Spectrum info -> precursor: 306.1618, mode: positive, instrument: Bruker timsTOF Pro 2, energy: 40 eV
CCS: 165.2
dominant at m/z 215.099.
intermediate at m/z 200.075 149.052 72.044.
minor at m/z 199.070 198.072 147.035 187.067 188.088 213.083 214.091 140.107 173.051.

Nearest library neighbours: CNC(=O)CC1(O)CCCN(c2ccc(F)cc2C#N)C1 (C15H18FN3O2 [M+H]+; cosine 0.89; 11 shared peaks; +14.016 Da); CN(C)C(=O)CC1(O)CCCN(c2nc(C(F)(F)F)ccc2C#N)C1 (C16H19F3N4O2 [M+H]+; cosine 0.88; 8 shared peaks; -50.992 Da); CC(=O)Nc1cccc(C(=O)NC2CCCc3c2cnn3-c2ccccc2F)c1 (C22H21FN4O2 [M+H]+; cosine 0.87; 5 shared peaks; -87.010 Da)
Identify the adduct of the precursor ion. [M+H]+
Monoisotopic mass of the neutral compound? 305.1540
Empirical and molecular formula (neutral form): C16H20FN3O2
Exercise: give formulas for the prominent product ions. 215.099 C13H12FN2+, 200.075 C12H9FN2+, 198.072 C13H9FN+, 149.052 C8H6FN2+, 72.044 C3H6NO+
SMILES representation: c1(N2CCCC(O)(CC(=O)N(C)C)C2)ccc(F)cc1C#N
